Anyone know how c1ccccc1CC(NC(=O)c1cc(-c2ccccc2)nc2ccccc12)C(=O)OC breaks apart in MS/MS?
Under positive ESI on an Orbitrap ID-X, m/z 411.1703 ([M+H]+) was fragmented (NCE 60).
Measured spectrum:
204.081 ; intensité 8
205.089 ; intensité 100
206.096 ; intensité 4
237.079 ; intensité 7
295.137 ; intensité 2
296.144 ; intensité 19
323.155 ; intensité 18
351.150 ; intensité 3
